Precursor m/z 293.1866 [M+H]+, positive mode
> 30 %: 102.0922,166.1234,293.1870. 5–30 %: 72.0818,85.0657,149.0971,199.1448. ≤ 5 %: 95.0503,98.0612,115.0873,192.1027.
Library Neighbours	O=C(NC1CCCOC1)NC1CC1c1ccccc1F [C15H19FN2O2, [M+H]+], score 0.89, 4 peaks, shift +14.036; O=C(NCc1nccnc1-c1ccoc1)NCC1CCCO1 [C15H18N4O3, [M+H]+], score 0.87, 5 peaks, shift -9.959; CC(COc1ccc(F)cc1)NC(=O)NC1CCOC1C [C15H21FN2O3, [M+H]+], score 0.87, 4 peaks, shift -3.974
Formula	C16H24N2O3
Precursor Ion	C16H25N2O3+
Fragments	166.1234 C10H16NO+, 149.0971 C10H13O+, 102.0922 C5H12NO+, 85.0657 C5H9O+, 72.0818 C4H10N+
Smiles	CC(NC(=O)NC1(C)CCOC1)C(C)Oc1ccccc1
Instrument	Bruker timsTOF Pro 2
Collision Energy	20 eV
Ccs	168.4
